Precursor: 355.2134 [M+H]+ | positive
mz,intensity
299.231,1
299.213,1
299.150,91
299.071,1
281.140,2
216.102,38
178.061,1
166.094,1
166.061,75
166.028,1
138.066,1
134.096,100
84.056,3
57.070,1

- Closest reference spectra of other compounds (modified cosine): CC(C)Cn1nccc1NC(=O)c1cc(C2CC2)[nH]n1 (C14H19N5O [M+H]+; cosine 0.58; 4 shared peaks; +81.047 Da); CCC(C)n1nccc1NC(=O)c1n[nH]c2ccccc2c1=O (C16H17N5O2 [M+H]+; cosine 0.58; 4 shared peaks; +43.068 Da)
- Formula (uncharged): C20H26N4O2
- What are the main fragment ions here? 299.150 C16H19N4O2+, 166.061 C7H8N3O2+, 134.096 C9H12N+
- Annotated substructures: amide, lactam, benzene ring, pyrazole
- Propose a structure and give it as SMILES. Cc1cccc(N2CC(C(=O)Nc3ccnn3C(C)(C)C)CC2=O)c1C
- Instrument: Orbitrap ID-X
- Energy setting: NCE 20
